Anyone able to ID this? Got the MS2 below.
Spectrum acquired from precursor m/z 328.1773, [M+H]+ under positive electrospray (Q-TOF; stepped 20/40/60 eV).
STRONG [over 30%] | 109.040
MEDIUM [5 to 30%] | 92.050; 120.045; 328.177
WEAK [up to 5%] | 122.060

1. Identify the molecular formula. C17H21N5O2
2. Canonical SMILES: Cc1ccc(C(=O)N2CCC(NC(=O)c3cnn(C)c3)CC2)cn1
